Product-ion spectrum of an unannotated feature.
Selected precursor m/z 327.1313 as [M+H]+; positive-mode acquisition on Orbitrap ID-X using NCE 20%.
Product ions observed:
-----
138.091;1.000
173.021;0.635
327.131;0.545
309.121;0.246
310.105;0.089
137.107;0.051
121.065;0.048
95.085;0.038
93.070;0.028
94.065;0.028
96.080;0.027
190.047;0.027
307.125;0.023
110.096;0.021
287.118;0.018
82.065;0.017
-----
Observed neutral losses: H3N (ammonia) to 310.105, H2O (water) to 309.121
What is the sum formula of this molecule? C16H17F3N2O2
Inferred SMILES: O=C1CCC(NC(=O)c2cccc(C(F)F)c2F)C2(CCC2)N1
Name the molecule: 3-(difluoromethyl)-2-fluoro-N-{6-oxo-5-azaspiro[3.5]nonan-9-yl}benzamide
